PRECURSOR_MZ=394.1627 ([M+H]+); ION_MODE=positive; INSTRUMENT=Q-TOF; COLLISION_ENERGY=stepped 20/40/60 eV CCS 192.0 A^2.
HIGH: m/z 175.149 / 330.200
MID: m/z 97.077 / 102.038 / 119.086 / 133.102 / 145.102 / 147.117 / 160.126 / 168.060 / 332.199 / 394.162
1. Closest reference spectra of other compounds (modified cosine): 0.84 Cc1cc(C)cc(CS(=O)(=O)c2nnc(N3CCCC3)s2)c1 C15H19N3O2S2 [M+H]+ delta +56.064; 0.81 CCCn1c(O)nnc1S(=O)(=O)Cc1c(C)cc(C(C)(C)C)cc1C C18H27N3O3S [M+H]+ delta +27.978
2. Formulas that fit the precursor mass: C24H24FNOS (-2.1 ppm), C19H27N3O2S2 (+2.4 ppm), C17H24N5O4P (-3.0 ppm), C15H27N3O7S (-3.9 ppm), C16H23N7O3S (-7.3 ppm); 112 CHNOPSFCl formulas within 10 ppm
3. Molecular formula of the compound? C19H27N3O2S2
4. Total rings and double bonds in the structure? 8
5. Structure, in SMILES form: Cc1cc(C(C)(C)C)cc(C)c1CS(=O)(=O)c1nnc(N2CCCC2)s1
6. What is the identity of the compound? 2-[(4-tert-butyl-2,6-dimethylphenyl)methanesulfonyl]-5-(pyrrolidin-1-yl)-1,3,4-thiadiazole
